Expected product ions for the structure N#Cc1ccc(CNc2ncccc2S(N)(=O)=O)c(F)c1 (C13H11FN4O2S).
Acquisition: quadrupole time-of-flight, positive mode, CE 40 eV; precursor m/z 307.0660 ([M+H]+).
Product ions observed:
m/z 98.006/4 = C4H4NS+; 103.055/16; 105.045/8; 107.030/11 = C7H4F+; 134.041/100 = C8H5FN+; 148.020/5; 206.071/5 = C13H8N3+; 226.078/6 = C13H9FN3+
CCS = 170.3
